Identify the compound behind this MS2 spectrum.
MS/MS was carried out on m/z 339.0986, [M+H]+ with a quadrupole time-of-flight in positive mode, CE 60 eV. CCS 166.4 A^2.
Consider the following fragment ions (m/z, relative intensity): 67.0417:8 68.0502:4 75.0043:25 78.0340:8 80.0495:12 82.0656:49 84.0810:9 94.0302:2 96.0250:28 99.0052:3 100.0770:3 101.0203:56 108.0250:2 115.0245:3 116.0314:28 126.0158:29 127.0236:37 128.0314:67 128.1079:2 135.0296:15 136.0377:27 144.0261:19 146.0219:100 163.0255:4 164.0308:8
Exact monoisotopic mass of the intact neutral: 338.0912. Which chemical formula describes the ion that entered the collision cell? C13H18F3N2O3S+. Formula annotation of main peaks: 146.0219 C6H3F3N+, 84.0810 C5H10N+, 82.0656 C5H8N+, 80.0495 C5H6N+, 78.0340 C5H4N+. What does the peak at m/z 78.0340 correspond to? C5H4N+. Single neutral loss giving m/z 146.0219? C7H15NO3S. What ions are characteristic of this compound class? 84.0810 = tetrahydropyridinium (piperidine type). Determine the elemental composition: C13H17F3N2O3S. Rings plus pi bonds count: 5. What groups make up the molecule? sulfonamide, pyridine, piperidine, trifluoromethyl. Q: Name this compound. 5-[(3-ethoxypiperidin-1-yl)sulfonyl]-2-(trifluoromethyl)pyridine. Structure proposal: CCOC1CCCN(S(=O)(=O)c2ccc(C(F)(F)F)nc2)C1.
